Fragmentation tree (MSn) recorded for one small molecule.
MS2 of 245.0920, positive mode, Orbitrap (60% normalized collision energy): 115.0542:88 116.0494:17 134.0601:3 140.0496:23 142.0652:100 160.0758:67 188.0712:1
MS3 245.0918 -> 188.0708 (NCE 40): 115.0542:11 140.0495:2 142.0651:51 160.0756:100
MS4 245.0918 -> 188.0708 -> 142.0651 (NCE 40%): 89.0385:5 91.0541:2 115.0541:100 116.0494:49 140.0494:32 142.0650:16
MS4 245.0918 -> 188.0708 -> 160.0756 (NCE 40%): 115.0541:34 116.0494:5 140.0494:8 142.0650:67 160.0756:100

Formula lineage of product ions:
C13H13N2O3+ -(C2H3NO)-> C11H10NO2+ -(CH2O2)-> C10H8N+
C13H13N2O3+ -(C2H3NO)-> C11H10NO2+ -(CO)-> C10H10NO+
Adduct	[M+H]+
Formula	C13H12N2O3
Smiles	Cc1cc(C(=O)NCC(=O)O)nc2ccccc12
